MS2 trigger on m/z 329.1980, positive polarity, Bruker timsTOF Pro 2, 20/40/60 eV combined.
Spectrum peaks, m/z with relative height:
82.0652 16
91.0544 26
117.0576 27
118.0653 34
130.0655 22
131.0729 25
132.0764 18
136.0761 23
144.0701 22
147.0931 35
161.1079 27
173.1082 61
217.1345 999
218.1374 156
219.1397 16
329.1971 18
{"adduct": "[M+H]+", "formula": "C18H24N4O2", "fragments": "217.1345 C13H17N2O+; 173.1082 C11H13N2+; 147.0931 C9H11N2+; 118.0653 C8H8N+", "groups": "lactam, aniline nitrogen, benzene ring", "smiles": "CC(C)c1noc(C(C)Nc2cccc(N3CCCCC3=O)c2)n1"}
